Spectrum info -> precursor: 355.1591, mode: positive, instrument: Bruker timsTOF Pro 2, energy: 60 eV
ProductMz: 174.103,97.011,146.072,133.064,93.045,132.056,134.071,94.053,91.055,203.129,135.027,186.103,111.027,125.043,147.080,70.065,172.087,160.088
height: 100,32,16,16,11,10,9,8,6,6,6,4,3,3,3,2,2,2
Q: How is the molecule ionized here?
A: [M+H]+
Q: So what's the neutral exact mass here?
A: 354.1514
Q: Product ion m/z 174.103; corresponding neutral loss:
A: C9H11NOS
Q: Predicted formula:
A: C19H22N4OS
Q: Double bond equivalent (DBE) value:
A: 11
Q: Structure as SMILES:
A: O=C(CCCc1cccs1)N1CCCC(c2nnc3ccccn23)C1
